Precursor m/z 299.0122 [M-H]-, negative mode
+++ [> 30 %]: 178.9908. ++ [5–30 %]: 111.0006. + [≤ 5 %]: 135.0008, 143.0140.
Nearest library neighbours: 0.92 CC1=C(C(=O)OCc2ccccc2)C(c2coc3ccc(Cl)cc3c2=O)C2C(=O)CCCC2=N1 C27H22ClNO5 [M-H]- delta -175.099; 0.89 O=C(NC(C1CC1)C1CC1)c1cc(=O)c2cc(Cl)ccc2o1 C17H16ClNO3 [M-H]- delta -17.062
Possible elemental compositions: C12H10FO6P (-1.4 ppm), C16H9ClO4 (+1.8 ppm), C14H8N2O4S (-3.3 ppm); 35 CHNOPSFCl formulas within 5 ppm
Suggest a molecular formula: C16H9ClO4
Resolved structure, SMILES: O=C(c1ccccc1Cl)c1c(O)c2ccccc2oc1=O
Compound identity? 3-(2-Chlorobenzoyl)-4-hydroxy-2H-chromen-2-one
Instrument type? Orbitrap ID-X
CE: NCE 60%
